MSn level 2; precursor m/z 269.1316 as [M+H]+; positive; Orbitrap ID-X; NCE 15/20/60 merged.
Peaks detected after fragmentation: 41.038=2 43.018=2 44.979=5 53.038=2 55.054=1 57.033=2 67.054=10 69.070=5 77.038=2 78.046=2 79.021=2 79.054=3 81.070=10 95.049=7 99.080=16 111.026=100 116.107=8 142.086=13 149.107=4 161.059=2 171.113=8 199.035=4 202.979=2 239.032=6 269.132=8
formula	C13H20N2O2S
groups	urea; thiophene
smiles	Cc1ccsc1CNC(=O)NCC1CCOCC1
